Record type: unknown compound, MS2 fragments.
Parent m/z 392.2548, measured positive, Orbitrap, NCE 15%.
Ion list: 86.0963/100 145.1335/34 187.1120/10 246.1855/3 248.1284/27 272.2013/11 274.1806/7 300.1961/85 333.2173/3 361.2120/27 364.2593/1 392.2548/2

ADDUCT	[M+H]+
NEUTRAL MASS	391.2471
PRECURSOR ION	C21H34N3O4+
FRAGMENTS	361.2120 C20H29N2O4+, 300.1961 C19H26NO2+, 248.1284 C14H18NO3+, 145.1335 C7H17N2O+, 86.0963 C5H12N+
NEUTRAL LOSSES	CH5N (methylamine) to 361.2120
FORMULA	C21H33N3O4
RDBE	7
CLASS	Hybrid peptides
SMILES	c1cccc(CCCC(C(=O)NC(C(=O)NC)C(C)(C)C)C(C)N(O)C=O)c1
